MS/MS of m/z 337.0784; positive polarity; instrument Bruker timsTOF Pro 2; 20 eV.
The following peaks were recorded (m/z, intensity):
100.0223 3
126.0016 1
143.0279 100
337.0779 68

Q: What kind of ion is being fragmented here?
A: [M+H]+
Q: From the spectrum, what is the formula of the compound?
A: C16H17ClN2O2S
Q: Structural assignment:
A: c1(C2(NC(=O)c3scnc3C)CCOCC2)ccc(Cl)cc1
